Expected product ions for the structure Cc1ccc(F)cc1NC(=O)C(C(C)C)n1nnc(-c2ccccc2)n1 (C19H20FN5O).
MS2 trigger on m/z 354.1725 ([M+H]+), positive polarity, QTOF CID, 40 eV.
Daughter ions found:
| m/z | rel. int. | ion |
|---|---|---|
| 152.051 | 100 | C8H7FNO+ |
| 124.056 | 67 | C7H7FN+ |
| 109.045 | 40 | C7H6F+ |
| 147.067 | 28 | C7H7N4+ |
| 104.050 | 23 | C7H6N+ |
| 119.061 | 12 |  |
| 83.049 | 10 | C5H7O+ |
| 166.103 | 10 | C10H13FN+ |
| 126.071 | 10 | C7H9FN+ |
| 91.054 | 4 | C7H7+ |
| 180.120 | 4 | C11H15FN+ |
| 208.113 | 4 | C12H15FNO+ |
| 90.047 | 4 |  |
| 125.040 | 3 |  |
| 83.030 | 3 |  |
| 97.045 | 2 | C6H6F+ |
